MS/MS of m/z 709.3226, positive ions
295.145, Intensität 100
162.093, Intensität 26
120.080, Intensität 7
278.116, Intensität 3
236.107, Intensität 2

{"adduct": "[2M+H]+", "formula": "C20H22N2O4", "fragments": "295.145 C18H19N2O2+; 278.116 C18H16NO2+; 162.093 C10H12NO+; 120.080 C8H10N+", "rdbe": "11", "smiles": "CC(=O)Nc1cccc(C(C)NC(=O)CCc2ccc(C(=O)O)cc2)c1", "instrument": "Bruker timsTOF Pro 2", "collision_energy": "60 eV", "ccs": "249.7"}
